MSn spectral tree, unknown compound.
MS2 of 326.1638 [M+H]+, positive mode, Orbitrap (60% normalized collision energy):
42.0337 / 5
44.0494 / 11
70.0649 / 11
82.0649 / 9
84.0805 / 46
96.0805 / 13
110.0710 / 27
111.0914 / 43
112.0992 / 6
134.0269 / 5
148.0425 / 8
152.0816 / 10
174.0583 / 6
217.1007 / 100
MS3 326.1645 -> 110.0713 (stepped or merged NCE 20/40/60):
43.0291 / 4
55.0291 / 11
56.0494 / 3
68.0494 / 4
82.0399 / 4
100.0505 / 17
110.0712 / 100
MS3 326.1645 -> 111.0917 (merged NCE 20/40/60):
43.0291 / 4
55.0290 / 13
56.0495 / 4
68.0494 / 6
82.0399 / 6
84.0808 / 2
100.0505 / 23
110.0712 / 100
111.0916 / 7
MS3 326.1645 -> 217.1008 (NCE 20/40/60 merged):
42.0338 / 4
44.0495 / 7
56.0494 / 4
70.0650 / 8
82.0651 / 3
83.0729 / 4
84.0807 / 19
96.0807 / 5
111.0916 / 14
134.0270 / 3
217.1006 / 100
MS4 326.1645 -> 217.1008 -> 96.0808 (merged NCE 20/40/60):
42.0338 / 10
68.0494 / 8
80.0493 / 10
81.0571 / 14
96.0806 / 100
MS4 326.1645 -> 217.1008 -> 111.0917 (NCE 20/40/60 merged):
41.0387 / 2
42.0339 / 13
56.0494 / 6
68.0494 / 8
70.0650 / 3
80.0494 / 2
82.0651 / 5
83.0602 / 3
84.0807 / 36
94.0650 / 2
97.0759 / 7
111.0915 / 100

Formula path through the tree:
C14H24N5O2S+ -(C9H16N2O2S)-> C5H8N3+
C14H24N5O2S+ -(C8H13N3O2S)-> C6H11N2+
C14H24N5O2S+ -(C5H7N3)-> C9H17N2O2S+ -(C3H7NO2S)-> C6H10N+
C14H24N5O2S+ -(C5H7N3)-> C9H17N2O2S+ -(C3H6O2S)-> C6H11N2+
Provide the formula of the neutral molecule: C14H23N5O2S
Elucidated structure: O=S(=O)(NC1CCCN(Cc2nnc3n2CCC3)C1)C1CC1
